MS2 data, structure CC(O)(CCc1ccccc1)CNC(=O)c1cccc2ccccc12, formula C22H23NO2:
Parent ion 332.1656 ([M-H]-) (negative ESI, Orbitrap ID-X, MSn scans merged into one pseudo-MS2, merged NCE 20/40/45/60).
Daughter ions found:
strong (>30%): 182.0610 332.1658
medium (5-30%): 184.0763 41.9983 226.0875 98.0247
weak (<5%): 170.0610 181.0533 147.0814 157.0661 70.0296
